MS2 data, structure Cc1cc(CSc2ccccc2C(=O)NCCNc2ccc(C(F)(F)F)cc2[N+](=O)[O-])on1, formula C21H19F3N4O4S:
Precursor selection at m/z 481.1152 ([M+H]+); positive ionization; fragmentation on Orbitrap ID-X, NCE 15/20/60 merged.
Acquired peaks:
x = [68.0494, 82.0286, 96.0443, 121.0106, 135.0263, 137.0056, 147.0263, 149.0056, 163.0213, 178.0324, 179.0403, 187.0604, 190.0323, 232.0429, 249.0692, 250.0533, 275.0850, 364.0560, 461.1082, 481.1146];
intensity = [62, 21, 100, 15, 12, 4, 7, 24, 15, 39, 13, 6, 15, 28, 20, 71, 45, 3, 11, 3];
